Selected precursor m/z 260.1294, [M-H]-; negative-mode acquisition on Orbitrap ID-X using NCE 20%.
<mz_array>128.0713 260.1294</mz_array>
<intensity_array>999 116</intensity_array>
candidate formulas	C15H19NO3 (+0.7 ppm), C13H21F2NS (+1.5 ppm), C8H19N7OS (-1.9 ppm); 6 CHNOPSFCl formulas within 5 ppm
formula	C15H19NO3
fragments	128.0713 C6H10NO2-
smiles	OC(=O)C1(NC(=O)Cc2cccc(C)c2)CCCC1
